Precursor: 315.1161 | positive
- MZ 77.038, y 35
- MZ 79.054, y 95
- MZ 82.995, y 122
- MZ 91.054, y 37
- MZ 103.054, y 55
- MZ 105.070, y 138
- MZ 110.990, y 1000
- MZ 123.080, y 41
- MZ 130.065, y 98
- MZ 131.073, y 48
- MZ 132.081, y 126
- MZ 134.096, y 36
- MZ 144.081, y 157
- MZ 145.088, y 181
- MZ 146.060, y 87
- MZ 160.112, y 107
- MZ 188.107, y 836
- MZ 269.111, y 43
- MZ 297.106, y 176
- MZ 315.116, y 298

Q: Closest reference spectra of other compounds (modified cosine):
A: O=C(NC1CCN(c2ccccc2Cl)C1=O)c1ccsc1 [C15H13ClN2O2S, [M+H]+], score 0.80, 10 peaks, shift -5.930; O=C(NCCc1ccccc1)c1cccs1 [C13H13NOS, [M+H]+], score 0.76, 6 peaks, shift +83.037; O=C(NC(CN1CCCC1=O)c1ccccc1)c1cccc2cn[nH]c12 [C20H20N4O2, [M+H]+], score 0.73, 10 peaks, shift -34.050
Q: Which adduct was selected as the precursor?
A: [M+H]+
Q: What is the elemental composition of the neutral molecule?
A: C17H18N2O2S
Q: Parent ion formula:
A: C17H19N2O2S+
Q: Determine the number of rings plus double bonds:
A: 10
Q: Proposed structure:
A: Cc1cc(C)cc(N2CCC(NC(=O)c3cccs3)C2=O)c1
Q: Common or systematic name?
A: N-[1-(3,5-dimethylphenyl)-2-oxopyrrolidin-3-yl]thiophene-2-carboxamide
Q: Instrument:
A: Orbitrap ID-X, MSn scans merged into one pseudo-MS2
Q: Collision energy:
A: stepped or merged NCE 20/30/40/60
